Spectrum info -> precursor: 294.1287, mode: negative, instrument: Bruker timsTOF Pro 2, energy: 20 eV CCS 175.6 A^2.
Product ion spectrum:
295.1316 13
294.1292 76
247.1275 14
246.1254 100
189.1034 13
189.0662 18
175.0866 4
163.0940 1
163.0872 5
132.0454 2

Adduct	[M-H]-
Neutral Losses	CH4S (methanethiol) to 246.1254
Formula	C14H21N3O2S
Smiles	CNC(=O)c1ccc(C)c(NC(=O)C(N)CCSC)c1
